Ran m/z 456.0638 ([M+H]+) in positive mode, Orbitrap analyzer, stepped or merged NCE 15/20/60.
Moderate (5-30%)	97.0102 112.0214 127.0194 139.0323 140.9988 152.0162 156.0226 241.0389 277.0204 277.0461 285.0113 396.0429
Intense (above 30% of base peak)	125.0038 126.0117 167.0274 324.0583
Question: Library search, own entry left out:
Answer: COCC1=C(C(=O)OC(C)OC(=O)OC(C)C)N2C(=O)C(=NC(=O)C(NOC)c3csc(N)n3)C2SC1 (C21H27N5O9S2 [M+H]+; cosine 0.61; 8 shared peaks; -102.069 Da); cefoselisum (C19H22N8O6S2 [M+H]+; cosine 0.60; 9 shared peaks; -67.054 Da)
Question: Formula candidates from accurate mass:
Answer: C11H15ClF5N7O3S (-0.1 ppm), C20H17F3NO4PS (-0.6 ppm), C16H17N5O7S2 (-0.9 ppm), C12H18Cl2F3N5O6 (-4.6 ppm), C10H18F4N7O3PS2 (-4.6 ppm); 178 CHNOPSFCl formulas within 5 ppm
Question: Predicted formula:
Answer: C16H17N5O7S2
Question: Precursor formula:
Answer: C16H18N5O7S2+
Question: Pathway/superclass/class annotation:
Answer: Amino acids and Peptides / β-lactams
Question: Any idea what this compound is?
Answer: cefotaxime
Question: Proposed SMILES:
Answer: CON=C(C(=O)NC1C(=O)N2C(C(=O)O)=C(COC(C)=O)CSC12)c1csc(N)n1
Question: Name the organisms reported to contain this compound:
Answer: Melodinus khasianus, Melodinus cochinchinensis
